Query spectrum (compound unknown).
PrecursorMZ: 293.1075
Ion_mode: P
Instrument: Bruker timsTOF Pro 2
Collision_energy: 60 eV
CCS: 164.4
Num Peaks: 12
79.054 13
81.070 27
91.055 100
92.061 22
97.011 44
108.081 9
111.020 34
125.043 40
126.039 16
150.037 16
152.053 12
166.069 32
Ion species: [M+H]+. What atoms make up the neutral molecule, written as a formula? C13H16N4O2S. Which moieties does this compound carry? urea, thiazole. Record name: 3-[(2-methyl-4,5,6,7-tetrahydro-1,3-benzothiazol-4-yl)methyl]-1-(1,2-oxazol-3-yl)urea. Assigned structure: Cc1nc2c(s1)CCCC2CNC(=O)Nc1ccon1.
